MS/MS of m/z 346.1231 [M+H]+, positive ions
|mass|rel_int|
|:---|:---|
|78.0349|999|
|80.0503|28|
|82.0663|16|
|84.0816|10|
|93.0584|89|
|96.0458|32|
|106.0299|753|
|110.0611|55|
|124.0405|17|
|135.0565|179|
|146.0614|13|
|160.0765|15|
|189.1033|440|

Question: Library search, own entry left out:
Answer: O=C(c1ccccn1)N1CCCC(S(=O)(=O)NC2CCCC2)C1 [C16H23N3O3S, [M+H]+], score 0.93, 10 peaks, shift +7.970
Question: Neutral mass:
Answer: 345.1147
Question: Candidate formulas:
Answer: C12H22F3N3OS2 (+0.5 ppm), C25H15NO (+1.3 ppm), C17H19N3O3S (+3.2 ppm), C9H23N5O5S2 (+5.1 ppm), C11H24ClN3O5S (+9.6 ppm); 70 CHNOPSFCl formulas within 10 ppm
Question: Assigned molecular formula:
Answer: C17H19N3O3S
Question: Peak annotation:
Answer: 189.1033 C11H13N2O+, 106.0299 C6H4NO+, 78.0349 C5H4N+
Question: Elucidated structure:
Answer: O=C(c1ccccn1)N1CCCC(S(=O)(=O)Nc2ccccc2)C1
Question: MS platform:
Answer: Bruker timsTOF Pro 2
Question: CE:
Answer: 40 eV
Question: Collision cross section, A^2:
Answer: 175.2
